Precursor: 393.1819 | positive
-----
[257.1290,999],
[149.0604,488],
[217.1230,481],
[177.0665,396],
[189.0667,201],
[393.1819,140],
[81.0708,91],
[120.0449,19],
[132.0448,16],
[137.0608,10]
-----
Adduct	[M+H]+
Candidate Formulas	C23H24N2O4 (+2.6 ppm), C17H33N2O2PS2 (+6.4 ppm), C17H29ClN2O6 (+8.2 ppm), C21H23F3N2O2 (+8.8 ppm); 107 CHNOPSFCl formulas within 10 ppm
Formula	C23H24N2O4
Smiles	N#Cc1ccccc1OCC(=O)NCC1(c2ccc3c(c2)OCCO3)CCCC1
Instrument	Bruker timsTOF Pro 2
Collision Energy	20 eV
Ccs	192.2
